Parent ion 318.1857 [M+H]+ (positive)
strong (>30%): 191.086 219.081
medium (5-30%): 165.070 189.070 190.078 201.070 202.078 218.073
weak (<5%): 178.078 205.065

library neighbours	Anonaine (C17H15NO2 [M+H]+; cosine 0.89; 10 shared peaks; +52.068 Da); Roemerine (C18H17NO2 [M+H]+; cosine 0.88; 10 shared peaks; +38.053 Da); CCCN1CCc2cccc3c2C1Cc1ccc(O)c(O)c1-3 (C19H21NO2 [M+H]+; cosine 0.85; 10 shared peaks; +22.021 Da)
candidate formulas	C22H23NO (+1.4 ppm), C19H24FNO2 (-2.2 ppm), C10H26F2N5O2P (-2.5 ppm), C11H26ClF2N5O (-3.1 ppm); 10 CHNOPSFCl formulas within 5 ppm
formula	C22H23NO
fragments	219.081 C16H11O+, 218.073 C16H10O+, 202.078 C16H10+, 201.070 C16H9+, 191.086 C15H11+, 190.078 C15H10+, 189.070 C15H9+, 165.070 C13H9+
name	(E/Z)-BCI
smiles	O=C1C(=Cc2ccccc2)C(NC2CCCCC2)c2ccccc21
instrument	Orbitrap ID-X
collision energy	NCE 60%
